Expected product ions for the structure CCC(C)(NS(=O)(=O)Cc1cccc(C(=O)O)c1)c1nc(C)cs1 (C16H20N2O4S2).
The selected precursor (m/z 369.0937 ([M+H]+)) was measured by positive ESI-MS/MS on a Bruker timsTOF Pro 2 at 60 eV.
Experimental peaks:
{"data": [[72.003, 8], [73.011, 12], [82.066, 8], [100.022, 11], [112.022, 68], [113.030, 47], [126.038, 16], [135.045, 13], [138.038, 19], [139.046, 99], [141.042, 7], [154.069, 100]]}
